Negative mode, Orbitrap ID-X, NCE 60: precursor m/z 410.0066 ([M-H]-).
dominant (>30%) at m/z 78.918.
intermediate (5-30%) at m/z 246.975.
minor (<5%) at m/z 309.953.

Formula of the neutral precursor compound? C17H18BrNO4S. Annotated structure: CC(C)C(NS(=O)(=O)c1ccc(-c2ccc(Br)cc2)cc1)C(=O)O.
